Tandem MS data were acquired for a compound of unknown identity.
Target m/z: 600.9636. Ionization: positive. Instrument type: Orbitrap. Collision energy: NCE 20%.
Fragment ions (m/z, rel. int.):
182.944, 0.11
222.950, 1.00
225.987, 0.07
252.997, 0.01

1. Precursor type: [M+H]+
2. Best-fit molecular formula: C25H19Br2ClN4O2
3. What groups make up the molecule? amide, benzene ring, pyridine, piperazine, pyrazole, aryl chloride, aryl bromide
4. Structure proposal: O=C(c1cnn2cc(Br)ccc12)N1CCN(C(=O)c2ccc(Br)cc2)C(c2ccc(Cl)cc2)C1
5. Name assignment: eIF4A3-IN-2
